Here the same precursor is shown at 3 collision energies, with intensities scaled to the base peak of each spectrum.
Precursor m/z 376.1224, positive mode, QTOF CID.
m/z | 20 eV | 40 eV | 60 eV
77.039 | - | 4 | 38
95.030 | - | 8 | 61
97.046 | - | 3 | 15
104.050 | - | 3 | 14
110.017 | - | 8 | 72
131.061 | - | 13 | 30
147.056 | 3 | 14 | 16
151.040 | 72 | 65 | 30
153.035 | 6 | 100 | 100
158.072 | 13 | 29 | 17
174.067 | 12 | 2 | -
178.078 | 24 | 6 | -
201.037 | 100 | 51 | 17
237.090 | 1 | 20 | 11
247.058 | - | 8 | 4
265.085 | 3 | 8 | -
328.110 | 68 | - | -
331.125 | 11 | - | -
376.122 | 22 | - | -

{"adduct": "[M+H]+", "fragments": "201.037 C9H7F2O3+; 151.040 C8H7O3+; 104.050 C7H6N+; 77.039 C6H5+", "formula": "C17H15F2N5O3", "smiles": "c1(C)ccc(-n2cnnn2)cc1NC(=O)c1ccc(OC)cc1OC(F)F"}
